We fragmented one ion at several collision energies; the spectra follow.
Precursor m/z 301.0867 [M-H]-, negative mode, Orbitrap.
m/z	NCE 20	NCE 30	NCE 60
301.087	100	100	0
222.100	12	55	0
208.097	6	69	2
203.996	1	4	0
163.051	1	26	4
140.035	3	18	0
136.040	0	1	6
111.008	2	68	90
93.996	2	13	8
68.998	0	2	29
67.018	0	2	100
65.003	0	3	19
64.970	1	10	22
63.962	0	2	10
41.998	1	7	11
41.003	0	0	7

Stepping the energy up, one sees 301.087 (C12H17N2O5S-) lose its lead to 67.018 (C4H3O-).
Assign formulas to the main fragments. 208.097 C11H14NO3-, 93.996 CH4NO2S-, 68.998 C3HO2-, 67.018 C4H3O-, 65.003 C4HO-, 64.970 HO2S-, 63.962 O2S-, 41.998 CNO-
Which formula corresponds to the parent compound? C12H18N2O5S
Proposed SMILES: CCC1COCCN1C(=O)c1coc(S(=O)(=O)NC)c1
